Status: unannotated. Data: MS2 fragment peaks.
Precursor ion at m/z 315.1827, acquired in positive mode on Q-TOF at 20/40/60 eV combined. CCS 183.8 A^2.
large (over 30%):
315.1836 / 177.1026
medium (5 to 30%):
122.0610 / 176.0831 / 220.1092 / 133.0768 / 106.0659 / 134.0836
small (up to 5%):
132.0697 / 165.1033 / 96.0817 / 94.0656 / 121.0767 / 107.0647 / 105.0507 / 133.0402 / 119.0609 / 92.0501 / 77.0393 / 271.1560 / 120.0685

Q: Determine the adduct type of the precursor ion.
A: [M+H]+
Q: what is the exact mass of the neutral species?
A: 314.1743
Q: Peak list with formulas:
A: 220.1092 C11H14N3O2+; 177.1026 C10H13N2O+; 176.0831 C9H10N3O+; 134.0836 C8H10N2+; 133.0768 C8H9N2+; 132.0697 C8H8N2+; 122.0610 C7H8NO+; 106.0659 C7H8N+
Q: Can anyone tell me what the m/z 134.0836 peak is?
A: C8H10N2+
Q: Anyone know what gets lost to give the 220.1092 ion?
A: C6H9N
Q: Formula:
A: C17H22N4O2
Q: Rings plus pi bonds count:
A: 9
Q: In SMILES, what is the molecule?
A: Cc1ccc(C(=O)NCc2ccc(N3CCOCC3)nc2)n1C
